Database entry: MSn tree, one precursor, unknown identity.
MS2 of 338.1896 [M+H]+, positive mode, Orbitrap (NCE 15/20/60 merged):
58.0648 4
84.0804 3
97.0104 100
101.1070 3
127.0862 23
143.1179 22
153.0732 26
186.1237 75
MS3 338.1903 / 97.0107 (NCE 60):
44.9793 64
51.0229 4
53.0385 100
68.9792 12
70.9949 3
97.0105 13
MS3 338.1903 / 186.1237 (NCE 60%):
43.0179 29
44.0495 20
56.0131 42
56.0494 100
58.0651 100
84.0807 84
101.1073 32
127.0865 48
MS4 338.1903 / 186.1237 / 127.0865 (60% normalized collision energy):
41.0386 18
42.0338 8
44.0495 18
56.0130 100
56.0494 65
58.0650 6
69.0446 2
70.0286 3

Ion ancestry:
C17H28N3O2S+, minus C12H23N3O2 gives C5H5S+
C17H28N3O2S+, minus C9H12S gives C8H16N3O2+, minus C2H5NO gives C6H11N2O+
Q: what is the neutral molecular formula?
C17H27N3O2S
Which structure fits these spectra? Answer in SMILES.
CC(=O)N1CCCN(C(=O)NC(CC(C)C)c2cccs2)CC1
